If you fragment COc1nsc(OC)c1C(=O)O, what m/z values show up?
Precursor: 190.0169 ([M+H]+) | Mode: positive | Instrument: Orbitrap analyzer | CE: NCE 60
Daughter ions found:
over 30% | 88.9926 58.9947 60.9978 57.9869 58.0284
5 to 30% | 156.9823 70.0284 68.9967 73.9691 83.9899 74.9770 44.9791 90.0004 46.9948 45.9744 68.0127 97.9690 71.9660 45.9870 86.9895
